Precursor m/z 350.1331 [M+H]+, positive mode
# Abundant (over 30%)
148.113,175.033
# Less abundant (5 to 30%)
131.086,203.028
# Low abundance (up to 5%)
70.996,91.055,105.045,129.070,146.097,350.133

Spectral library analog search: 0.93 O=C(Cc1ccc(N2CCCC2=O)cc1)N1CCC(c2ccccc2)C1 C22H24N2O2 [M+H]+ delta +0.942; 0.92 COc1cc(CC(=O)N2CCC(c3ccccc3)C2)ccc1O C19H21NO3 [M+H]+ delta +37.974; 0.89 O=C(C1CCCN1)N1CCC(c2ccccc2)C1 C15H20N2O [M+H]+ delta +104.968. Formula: C20H19N3OS. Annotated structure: O=C(Cc1csc(-c2cccnc2)n1)N1CCC(c2ccccc2)C1. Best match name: 1-(3-phenylpyrrolidin-1-yl)-2-[2-(pyridin-3-yl)-1,3-thiazol-4-yl]ethan-1-one. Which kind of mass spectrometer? Bruker timsTOF Pro 2. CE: 40 eV. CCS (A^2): 188.3.
